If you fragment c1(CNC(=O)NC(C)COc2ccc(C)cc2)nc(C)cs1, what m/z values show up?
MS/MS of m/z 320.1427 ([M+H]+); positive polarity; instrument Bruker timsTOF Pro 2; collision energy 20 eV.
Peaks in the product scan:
129.0489 100
112.0222 54
155.0281 40
166.1236 23
320.1446 4
149.0966 3
